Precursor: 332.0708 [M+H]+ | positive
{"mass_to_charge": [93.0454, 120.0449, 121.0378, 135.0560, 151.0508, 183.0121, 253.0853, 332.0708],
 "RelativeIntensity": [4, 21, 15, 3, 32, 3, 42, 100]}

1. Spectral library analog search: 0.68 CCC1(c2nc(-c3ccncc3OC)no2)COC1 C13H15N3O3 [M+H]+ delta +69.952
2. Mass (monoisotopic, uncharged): 331.0627
3. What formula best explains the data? C15H13N3O4S
4. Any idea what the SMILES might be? COc1cnccc1-c1noc(-c2ccc(S(C)(=O)=O)cc2)n1
5. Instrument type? Bruker timsTOF Pro 2
6. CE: 20/40/60 eV combined
7. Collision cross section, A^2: 186.4
